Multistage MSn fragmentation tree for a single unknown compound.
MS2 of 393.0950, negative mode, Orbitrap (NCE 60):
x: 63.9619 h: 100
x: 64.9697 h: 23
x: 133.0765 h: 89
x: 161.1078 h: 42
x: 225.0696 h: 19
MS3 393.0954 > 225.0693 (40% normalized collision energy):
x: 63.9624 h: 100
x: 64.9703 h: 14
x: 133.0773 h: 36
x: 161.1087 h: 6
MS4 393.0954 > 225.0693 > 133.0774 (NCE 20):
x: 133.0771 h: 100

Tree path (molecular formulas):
C18H21N2O4S2- -(C8H8O2S)-> C10H13N2O2S- -(C2H4O2S)-> C8H9N2-
Question: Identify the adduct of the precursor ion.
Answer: [M-H]-
Question: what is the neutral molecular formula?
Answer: C18H22N2O4S2
Question: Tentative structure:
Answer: Cc1ccc(N2CCCS2(=O)=O)cc1NS(=O)(=O)CCc1ccccc1
